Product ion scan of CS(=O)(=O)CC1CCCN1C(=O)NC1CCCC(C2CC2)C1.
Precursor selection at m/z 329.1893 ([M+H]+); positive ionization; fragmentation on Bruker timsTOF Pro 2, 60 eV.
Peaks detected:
INTENSE: 70.0660,84.0816,95.0169. MODERATE: 79.0552,81.0707,164.0747. FAINT: 67.0552,68.0502,77.0392.
